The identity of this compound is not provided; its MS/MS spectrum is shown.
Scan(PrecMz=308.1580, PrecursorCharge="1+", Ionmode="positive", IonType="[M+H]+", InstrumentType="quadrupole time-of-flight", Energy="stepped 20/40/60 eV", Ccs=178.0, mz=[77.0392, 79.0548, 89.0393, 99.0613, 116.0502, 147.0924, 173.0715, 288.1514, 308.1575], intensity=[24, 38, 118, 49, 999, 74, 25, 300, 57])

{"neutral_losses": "FH (hydrogen fluoride) to 288.1514", "formula": "C16H19F2N3O", "name": "3-[(4-cyanophenyl)methyl]-1-(4,4-difluorocyclohexyl)-3-methylurea", "smiles": "C1CC(NC(=O)N(C)Cc2ccc(C#N)cc2)CCC1(F)F"}
